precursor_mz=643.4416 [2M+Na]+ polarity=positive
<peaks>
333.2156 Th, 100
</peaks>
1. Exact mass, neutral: 310.2256
2. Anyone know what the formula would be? C17H30N2O3
3. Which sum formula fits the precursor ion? C34H60N4NaO6+
4. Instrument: Bruker timsTOF Pro 2
5. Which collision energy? 20/40/60 eV combined
6. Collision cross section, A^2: 274.4
